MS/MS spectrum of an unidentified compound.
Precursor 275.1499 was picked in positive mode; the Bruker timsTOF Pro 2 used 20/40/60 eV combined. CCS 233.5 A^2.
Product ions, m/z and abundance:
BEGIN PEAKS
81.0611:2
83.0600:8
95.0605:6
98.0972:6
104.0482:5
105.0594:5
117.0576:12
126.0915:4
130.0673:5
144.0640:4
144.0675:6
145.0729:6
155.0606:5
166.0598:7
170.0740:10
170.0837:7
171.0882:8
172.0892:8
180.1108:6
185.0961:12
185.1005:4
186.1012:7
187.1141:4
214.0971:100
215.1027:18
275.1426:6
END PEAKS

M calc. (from [M+H]+): 275.1499 - 1.0073 = 274.1426 Da
10 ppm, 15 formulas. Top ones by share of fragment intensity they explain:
C14H18N4O2 -1.3 ppm, 85%
C11H19FN4O3 -5.5 ppm, 75%
C12H23N2O3P -7.3 ppm, 74%
C10H14N10 +8.5 ppm, 74%
Formula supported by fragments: C14H18N4O2, -1.3 ppm, RDBE 8.
Explained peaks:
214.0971 C12H12N3O+, loss of C2H7NO
186.1012 C11H12N3+, loss of C3H7NO2
170.0837 C11H10N2+, loss of C3H9N2O2
117.0576 C8H7N+, loss of C6H12N3O2
83.0600 C4H7N2+, loss of C10H12N2O2
Bond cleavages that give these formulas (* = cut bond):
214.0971 *C(=O)c1ccc(NCc2nccn2C)cc1
186.1012 *c1ccc(NCc2nccn2C)cc1
83.0600 *c1nccn1C
We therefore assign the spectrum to CON(C)C(=O)c1ccc(NCc2nccn2C)cc1, a compound of formula C14H18N4O2.
